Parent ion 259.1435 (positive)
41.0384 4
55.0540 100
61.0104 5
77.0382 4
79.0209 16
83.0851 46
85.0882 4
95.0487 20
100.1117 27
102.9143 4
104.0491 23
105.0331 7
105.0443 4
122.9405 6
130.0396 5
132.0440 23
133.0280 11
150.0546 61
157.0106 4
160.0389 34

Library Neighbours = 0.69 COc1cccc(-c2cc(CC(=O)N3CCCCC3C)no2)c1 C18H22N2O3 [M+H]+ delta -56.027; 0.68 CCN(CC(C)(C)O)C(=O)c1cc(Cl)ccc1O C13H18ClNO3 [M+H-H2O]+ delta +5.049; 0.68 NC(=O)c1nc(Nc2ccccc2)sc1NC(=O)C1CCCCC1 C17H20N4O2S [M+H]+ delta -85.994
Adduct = [M+H-H2O]+
Formula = C15H20N2O3
Precursor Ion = C15H19N2O2+
Fragments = 160.0389 C9H6NO2+; 83.0851 C6H11+; 55.0540 C4H7+
Diagnostic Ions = 77.0382 = phenyl
Smiles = CC(C)(O)C(C)(C)NC(=O)Cc1noc2ccccc12
Instrument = Orbitrap ID-X
Collision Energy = NCE 60
